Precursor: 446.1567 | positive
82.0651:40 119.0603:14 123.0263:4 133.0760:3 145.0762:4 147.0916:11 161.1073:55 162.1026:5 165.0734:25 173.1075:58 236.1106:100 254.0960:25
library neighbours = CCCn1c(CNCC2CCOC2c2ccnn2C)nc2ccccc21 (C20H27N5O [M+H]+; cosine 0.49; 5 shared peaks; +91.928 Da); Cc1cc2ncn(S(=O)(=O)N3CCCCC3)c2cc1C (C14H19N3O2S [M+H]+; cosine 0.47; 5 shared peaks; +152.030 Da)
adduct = [M+H]+
formula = C22H27N3O3S2
fragments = 254.0960 C11H16N3O2S+; 236.1106 C13H18NOS+; 173.1075 C11H13N2+; 165.0734 C10H13S+; 161.1073 C10H13N2+
smiles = CC(C)Sc1ccc(CC(=O)NCCN2c3ccccc3N(C3CC3)S2(=O)=O)cc1
instrument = Orbitrap ID-X
collision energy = NCE 30
